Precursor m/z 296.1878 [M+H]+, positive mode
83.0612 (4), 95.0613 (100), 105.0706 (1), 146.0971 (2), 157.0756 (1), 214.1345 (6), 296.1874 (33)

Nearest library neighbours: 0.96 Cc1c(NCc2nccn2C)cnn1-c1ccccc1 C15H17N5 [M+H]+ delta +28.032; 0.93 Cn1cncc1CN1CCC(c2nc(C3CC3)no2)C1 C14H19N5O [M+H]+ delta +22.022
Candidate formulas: C17H21N5 (+2.8 ppm), C13H26FNO5 (+3.5 ppm), C12H27FN3O2P (-6.7 ppm); 14 CHNOPSFCl formulas within 10 ppm
Which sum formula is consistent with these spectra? C17H21N5
Q: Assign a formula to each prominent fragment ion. 214.1345 C13H16N3+; 95.0613 C5H7N2+; 83.0612 C4H7N2+
Ring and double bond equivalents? 10
Groups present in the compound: benzene ring; imidazole; pyrazole
Identify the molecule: 1-(2,5-dimethylphenyl)-5-methyl-N-[(1-methyl-1H-imidazol-2-yl)methyl]-1H-pyrazol-4-amine
Best-matching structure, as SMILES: c1(-n2ncc(NCc3nccn3C)c2C)cc(C)ccc1C
Instrument: Bruker timsTOF Pro 2
Collision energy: stepped 20/40/60 eV
Collision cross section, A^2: 177.6
